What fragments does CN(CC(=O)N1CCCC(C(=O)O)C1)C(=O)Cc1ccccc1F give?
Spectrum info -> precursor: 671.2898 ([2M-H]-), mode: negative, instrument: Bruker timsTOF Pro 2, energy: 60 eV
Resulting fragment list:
LOW [0-5%]:
109.046 [C7H6F-], 335.141 [C17H20FN2O4-]
MID [5-30%]:
155.118 [C8H15N2O-]
HIGH [30-100%]:
128.071 [C6H10NO2-], 199.109 [C9H15N2O3-]
